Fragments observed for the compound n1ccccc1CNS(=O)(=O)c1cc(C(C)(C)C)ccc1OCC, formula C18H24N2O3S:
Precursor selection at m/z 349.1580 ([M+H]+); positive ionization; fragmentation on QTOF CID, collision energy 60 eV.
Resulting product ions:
DOMINANT [> 30 %] at m/z 182.041 [C9H10O2S+] 154.009 [C7H6O2S+] 134.072 133.065 121.065 [C8H9O+] 107.061 [C6H7N2+] 105.070 [C8H9+] 92.050 [C6H6N+] 91.054 [C7H7+].
INTERMEDIATE [5–30 %] at m/z 148.089 [C10H12O+] 136.035 135.026 120.093 [C9H12+] 119.086 [C9H11+] 117.070 [C9H9+] 115.054 111.027 103.055 [C8H7+] 79.054 77.039 [C6H5+].
